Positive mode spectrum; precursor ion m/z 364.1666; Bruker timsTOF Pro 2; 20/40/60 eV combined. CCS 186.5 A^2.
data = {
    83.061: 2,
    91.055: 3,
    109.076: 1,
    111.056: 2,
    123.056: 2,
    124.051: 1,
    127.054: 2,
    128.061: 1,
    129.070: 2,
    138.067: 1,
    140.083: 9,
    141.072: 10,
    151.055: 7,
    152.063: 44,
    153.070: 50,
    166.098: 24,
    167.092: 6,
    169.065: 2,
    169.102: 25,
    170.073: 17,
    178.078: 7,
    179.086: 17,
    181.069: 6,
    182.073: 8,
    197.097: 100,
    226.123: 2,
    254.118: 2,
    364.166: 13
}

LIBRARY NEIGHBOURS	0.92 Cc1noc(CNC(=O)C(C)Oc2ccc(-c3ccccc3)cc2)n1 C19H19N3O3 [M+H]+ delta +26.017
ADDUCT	[M+H]+
FORMULA	C21H21N3O3
FRAGMENTS	197.097 C14H13O+, 153.070 C12H9+, 152.063 C12H8+
RDBE	13
GROUPS	amide; benzene ring
SMILES	CC(Oc1ccc(-c2ccccc2)cc1)C(=O)NCc1nc(C2CC2)no1
NAME	2-{[1,1'-biphenyl]-4-yloxy}-N-[(3-cyclopropyl-1,2,4-oxadiazol-5-yl)methyl]propanamide
